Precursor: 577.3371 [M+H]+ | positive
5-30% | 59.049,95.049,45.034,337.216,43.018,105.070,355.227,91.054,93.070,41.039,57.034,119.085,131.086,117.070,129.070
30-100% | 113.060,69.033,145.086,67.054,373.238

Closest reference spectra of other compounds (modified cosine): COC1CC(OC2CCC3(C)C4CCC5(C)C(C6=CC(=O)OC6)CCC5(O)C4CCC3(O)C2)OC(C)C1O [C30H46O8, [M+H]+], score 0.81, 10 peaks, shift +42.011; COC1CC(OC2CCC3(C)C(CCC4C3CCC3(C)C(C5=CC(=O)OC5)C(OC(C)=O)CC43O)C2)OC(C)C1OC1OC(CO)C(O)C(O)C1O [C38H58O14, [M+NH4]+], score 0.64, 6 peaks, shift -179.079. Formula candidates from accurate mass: C32H48O9 (0.0 ppm), C26H54Cl2N2O7 (-1.7 ppm), C26H49N4O8P (+1.8 ppm), C27H48F4O8 (+2.2 ppm), C23H48ClF3N8OS (-2.5 ppm); 139 CHNOPSFCl formulas within 5 ppm. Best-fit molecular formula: C32H48O9. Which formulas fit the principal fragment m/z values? 373.238 C23H33O4+, 145.086 C7H13O3+, 113.060 C6H9O2+, 95.049 C6H7O+, 69.033 C4H5O+, 67.054 C5H7+, 59.049 C3H7O+, 45.034 C2H5O+. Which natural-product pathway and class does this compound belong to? Terpenoids / Steroids. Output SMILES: C12(C)CCC(OC3CC(OC)C(O)C(C)O3)CC1CCC1C2CCC2(C)C(C3=CC(=O)OC3)C(OC(C)=O)CC12O. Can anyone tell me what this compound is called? Oleandrin. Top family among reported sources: Apocynaceae. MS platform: Orbitrap ID-X, MSn scans merged into one pseudo-MS2. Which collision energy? NCE 15/20/40/60 merged.
